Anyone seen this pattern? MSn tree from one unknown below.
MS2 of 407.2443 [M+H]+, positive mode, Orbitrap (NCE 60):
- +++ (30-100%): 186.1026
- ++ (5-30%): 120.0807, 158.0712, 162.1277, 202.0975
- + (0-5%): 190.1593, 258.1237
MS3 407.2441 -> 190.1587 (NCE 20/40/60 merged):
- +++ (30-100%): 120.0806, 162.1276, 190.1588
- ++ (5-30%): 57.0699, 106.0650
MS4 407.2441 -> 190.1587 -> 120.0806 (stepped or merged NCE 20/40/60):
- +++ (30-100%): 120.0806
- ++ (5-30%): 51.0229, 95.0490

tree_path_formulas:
C24H31N4O2+ -(C11H11N3O2)-> C13H20N+ -(C5H10)-> C8H10N+
So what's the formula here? C24H30N4O2. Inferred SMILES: CCCCN(CCCNc1nc(C(=O)OCC)nc2ccccc12)c1ccccc1.
